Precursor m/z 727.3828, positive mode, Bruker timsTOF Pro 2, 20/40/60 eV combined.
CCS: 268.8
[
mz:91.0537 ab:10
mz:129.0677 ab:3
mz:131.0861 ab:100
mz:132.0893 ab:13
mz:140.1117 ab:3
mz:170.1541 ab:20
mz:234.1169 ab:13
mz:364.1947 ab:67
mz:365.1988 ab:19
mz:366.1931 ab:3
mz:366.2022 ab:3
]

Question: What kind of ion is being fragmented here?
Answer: [2M+H]+
Question: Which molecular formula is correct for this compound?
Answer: C20H29NO3S
Question: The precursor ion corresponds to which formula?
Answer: C40H59N2O6S2+
Question: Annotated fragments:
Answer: 364.1947 C20H30NO3S+, 234.1169 C10H20NO3S+, 170.1541 C10H20NO+, 131.0861 C10H11+, 91.0537 C7H7+
Question: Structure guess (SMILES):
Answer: CC1CCCCC1NC(=O)C(C)S(=O)(=O)Cc1ccccc1C1CC1
